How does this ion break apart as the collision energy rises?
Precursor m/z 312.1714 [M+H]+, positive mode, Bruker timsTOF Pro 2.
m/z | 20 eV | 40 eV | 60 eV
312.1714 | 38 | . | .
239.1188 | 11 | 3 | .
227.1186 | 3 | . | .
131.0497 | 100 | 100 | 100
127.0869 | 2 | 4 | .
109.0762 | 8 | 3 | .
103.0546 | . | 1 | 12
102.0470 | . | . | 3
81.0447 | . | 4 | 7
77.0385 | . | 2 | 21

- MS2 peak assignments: 131.0497 C9H7O+; 103.0546 C8H7+; 77.0385 C6H5+
- Molecular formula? C18H21N3O2
- SMILES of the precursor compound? CCn1nccc1C1OCCC1NCc1ccc2occc2c1
